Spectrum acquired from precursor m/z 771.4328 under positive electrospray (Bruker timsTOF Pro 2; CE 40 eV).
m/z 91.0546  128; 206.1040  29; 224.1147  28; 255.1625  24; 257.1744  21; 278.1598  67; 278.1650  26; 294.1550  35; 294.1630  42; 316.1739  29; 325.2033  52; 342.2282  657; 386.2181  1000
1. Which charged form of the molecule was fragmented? [2M+H]+
2. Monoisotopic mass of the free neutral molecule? 385.2114
3. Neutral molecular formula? C20H27N5O3
4. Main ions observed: 386.2181 C20H28N5O3+, 342.2282 C19H28N5O+, 294.1550 C13H20N5O3+, 91.0546 C7H7+
5. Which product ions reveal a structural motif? 91.0546 = benzyl/tropylium
6. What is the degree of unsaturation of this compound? 10
7. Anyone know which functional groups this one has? amide, carbamate, benzene ring, piperidine
8. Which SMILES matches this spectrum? CCCC(=O)N1CCC(c2n[nH]c(CNC(=O)OCc3ccccc3)n2)CC1
